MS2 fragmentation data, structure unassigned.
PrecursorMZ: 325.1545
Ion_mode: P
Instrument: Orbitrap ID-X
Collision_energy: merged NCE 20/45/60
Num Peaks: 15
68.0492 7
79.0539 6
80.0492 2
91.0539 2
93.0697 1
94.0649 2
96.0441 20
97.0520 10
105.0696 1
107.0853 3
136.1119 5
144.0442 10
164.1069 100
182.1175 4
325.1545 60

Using [M+H]+, the arithmetic 325.1545 - 1.0073 gives 324.1472 Da for M.
Candidate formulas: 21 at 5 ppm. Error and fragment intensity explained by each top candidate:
C19H20N2O3 -0.5 ppm, 100%
C14H21ClN6O +2.1 ppm, 98%
C13H21N6O2P +2.7 ppm, 100%
C16H21FN2O4 -4.0 ppm, 100%
C12H17FN8O2 +4.2 ppm, 100%
Coverage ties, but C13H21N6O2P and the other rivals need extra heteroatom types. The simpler C19H20N2O3 is right (-0.5 ppm; RDBE 11).
Key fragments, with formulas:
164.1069 C10H14NO+, loss of C9H7NO2
144.0442 C9H6NO+, loss of C10H15NO2
97.0520 C5H7NO+, loss of C14H14NO2
96.0441 C5H6NO+, loss of C14H15NO2
68.0492 C4H6N+, loss of C15H15NO3
Explained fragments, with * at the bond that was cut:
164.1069 *C1CC2CC3CC(C1)N2CC3=O
144.0442 *C(=O)c1c[nH]c2ccccc12
Name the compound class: Indolecarboxylic acids and derivatives
Best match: dolasetron (C19H20N2O3), SMILES O=C(OC1CC2CC3CC(C1)N2CC3=O)c1c[nH]c2ccccc12
